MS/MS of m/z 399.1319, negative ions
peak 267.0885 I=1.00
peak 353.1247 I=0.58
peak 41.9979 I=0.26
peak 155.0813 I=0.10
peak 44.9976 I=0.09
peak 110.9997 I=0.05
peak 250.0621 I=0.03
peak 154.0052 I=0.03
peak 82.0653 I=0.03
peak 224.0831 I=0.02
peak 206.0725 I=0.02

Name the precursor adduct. [M+HCOO]-
Molecular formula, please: C17H23ClN2O4
Peak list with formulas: 353.1247 C17H22ClN2O4-, 155.0813 C7H11N2O2-, 110.9997 C6H4Cl-, 44.9976 CHO2-, 41.9979 CNO-
What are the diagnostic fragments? 41.9979 = cyanate
Compound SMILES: COC(=O)CCNC(=O)C(CC(C)C)NC(=O)c1ccc(Cl)cc1
Which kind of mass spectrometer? Orbitrap ID-X
Energy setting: merged NCE 15/20/60
